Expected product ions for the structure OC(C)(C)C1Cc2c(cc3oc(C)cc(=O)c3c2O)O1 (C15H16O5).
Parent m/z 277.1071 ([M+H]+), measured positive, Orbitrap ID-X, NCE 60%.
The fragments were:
[55.018, 3%] | [59.049, 3%] | [67.018, 3%] | [79.018, 3%] | [123.008, 4%] | [137.023, 6%] | [141.018, 7%] | [151.039, 6%] | [165.019, 12%] | [177.055, 17%] |
[183.029, 5%] | [189.055, 8%] | [201.055, 3%] | [205.050, 100%] | [217.050, 9%] | [219.066, 2%] | [229.050, 6%] | [230.058, 3%] | [243.066, 5%] | [244.074, 4%]
